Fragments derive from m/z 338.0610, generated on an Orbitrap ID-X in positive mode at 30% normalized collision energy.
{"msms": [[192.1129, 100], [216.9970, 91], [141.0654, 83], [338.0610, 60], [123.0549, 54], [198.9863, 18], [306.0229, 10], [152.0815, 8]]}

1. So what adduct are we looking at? [M+H]+
2. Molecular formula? C13H16BrN5O
3. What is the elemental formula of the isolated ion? C13H17BrN5O+
4. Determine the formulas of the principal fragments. 198.9863 C7H8BrN2+, 192.1129 C10H14N3O+, 123.0549 C6H7N2O+
5. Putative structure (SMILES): Cc1cc(C(=O)N2CC(Cn3cc(Br)cn3)C2)nn1C
